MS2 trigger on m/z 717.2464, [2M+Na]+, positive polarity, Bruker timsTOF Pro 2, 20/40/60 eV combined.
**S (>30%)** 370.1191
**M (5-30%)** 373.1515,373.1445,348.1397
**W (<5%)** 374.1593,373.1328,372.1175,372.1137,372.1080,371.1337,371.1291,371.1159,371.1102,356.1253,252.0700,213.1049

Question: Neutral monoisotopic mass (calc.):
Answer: 347.1304
Question: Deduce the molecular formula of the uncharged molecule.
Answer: C17H21N3O3S
Question: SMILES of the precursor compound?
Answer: Cc1cc(C)n(Cc2ccc(C(=O)NC3CCS(=O)(=O)C3)cc2)n1
Question: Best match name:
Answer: 4-[(3,5-dimethyl-1H-pyrazol-1-yl)methyl]-N-(1,1-dioxo-1lambda6-thiolan-3-yl)benzamide
